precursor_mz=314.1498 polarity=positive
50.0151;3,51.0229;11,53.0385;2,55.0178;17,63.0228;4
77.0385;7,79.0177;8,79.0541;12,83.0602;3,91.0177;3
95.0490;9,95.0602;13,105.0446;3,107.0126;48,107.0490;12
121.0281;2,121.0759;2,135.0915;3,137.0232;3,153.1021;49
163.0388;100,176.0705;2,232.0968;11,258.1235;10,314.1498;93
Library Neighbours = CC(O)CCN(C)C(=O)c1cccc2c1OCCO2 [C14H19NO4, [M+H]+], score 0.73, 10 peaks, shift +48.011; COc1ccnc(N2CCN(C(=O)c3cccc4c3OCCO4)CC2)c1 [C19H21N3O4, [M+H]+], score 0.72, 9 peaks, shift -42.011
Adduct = [M+H]+
Formula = C17H19N3O3
Fragments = 163.0388 C9H7O3+, 107.0126 C6H3O2+, 95.0602 C5H7N2+, 79.0541 C6H7+, 55.0178 C3H3O+
Smiles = Cc1cnn(CC2CN(C(=O)c3cccc4c3OCCO4)C2)c1
Instrument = Orbitrap ID-X, MSn scans merged into one pseudo-MS2
Collision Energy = NCE 20/40/45/60 merged
